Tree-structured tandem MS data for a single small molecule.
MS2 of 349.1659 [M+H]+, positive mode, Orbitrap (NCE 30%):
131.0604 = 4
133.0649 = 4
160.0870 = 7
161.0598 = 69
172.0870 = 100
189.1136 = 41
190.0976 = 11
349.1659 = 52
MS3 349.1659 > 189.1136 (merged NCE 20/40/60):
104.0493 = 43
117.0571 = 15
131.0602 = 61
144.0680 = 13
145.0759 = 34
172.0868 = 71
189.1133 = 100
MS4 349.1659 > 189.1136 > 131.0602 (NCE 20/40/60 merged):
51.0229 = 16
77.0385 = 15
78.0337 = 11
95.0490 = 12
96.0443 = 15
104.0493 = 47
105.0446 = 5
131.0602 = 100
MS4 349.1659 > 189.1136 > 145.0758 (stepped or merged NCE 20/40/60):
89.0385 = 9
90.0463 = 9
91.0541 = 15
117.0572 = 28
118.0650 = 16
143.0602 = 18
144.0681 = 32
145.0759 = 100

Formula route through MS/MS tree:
C20H21N4O2+ -(C10H8O2)-> C10H13N4+ -(C2H6N2)-> C8H7N2+
C20H21N4O2+ -(C10H8O2)-> C10H13N4+ -(CH4N2)-> C9H9N2+
formula	C20H20N4O2
smiles	Cn1cc(-c2ncccc2CNC(=O)CCC(=O)c2ccccc2)cn1
